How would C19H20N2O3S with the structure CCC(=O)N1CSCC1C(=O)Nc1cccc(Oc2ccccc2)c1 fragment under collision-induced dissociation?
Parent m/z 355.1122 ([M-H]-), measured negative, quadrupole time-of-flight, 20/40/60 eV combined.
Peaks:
ProductMz = 84.975 93.034 98.061 112.040 170.028 184.077 240.103 253.098 265.099 270.059 299.086 355.111
RA = 5 26 4 3 4 94 5 100 3 17 83 57
CCS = 200.5
